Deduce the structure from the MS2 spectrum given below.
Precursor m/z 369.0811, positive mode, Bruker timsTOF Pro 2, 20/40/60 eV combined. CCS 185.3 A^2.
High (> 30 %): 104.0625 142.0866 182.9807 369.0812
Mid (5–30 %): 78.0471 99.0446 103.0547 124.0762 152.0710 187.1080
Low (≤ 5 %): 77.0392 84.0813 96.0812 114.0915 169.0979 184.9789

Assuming [M+H]+, subtracting the adduct gives 369.0811 - 1.0073 = 368.0738 Da for the neutral.
Elemental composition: C16H21BrN2O3, +0.7 ppm, RDBE 7.
Major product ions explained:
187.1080 C8H15N2O3+, loss of C8H7Br
182.9807 C8H8Br+, loss of C8H14N2O3
142.0866 C7H12NO2+, loss of C9H10BrNO
124.0762 C7H10NO+, loss of C9H12BrNO2
104.0625 C8H8+, loss of C8H14BrN2O3
Cleavage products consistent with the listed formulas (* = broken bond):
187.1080 *NC(=O)CN1CCCC(C(=O)O)C1
182.9807 *C(C)c1ccc(Br)cc1
142.0866 *CN1CCCC(C(=O)O)C1
104.0625 *c1ccc(C(*)C)cc1
Candidate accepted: C1CCC(C(=O)O)CN1CC(=O)NC(C)c1ccc(Br)cc1, C16H21BrN2O3.
